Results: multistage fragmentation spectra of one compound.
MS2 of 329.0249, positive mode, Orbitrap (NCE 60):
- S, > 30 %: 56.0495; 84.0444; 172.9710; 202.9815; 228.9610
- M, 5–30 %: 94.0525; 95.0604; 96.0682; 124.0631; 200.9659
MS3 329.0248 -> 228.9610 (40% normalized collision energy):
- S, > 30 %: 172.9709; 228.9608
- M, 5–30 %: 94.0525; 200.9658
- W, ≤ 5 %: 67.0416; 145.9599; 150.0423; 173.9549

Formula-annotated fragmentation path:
C11H14BrN4O3+ -(C4H8N2O)-> C7H6BrN2O2+
Adduct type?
[M+H]+
Q: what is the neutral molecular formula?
C11H13BrN4O3
What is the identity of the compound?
1-{[(5-bromo-1-methyl-2-oxo-1,2-dihydropyridin-3-yl)carbamoyl]amino}cyclopropane-1-carboxamide
Write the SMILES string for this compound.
Cn1cc(Br)cc(NC(=O)NC2(C(N)=O)CC2)c1=O
